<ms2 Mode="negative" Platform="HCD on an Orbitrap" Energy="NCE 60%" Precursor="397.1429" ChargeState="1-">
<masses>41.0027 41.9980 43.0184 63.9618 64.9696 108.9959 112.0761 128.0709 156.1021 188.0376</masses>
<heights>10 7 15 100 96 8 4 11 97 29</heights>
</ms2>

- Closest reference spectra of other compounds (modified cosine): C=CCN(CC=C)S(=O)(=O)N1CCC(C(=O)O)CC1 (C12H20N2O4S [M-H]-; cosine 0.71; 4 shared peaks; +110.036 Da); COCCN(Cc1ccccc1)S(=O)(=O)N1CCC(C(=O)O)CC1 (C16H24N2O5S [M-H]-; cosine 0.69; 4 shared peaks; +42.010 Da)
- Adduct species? [M-H]-
- Possible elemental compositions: C21H22F4O3 (-0.8 ppm), C19H27FN2O2S2 (+0.9 ppm), C18H26N2O6S (-2.5 ppm), C21H28ClFO2S (+4.8 ppm); 70 CHNOPSFCl formulas within 5 ppm
- Molecular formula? C18H26N2O6S
- Indicative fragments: 41.9980 = cyanate
- Structural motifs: ester, amide, methoxy, sulfonamide, benzene ring, piperidine
- Elucidated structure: c1cc(OC)ccc1C(=O)NCCS(=O)(=O)N1CCC(C(=O)OCC)CC1
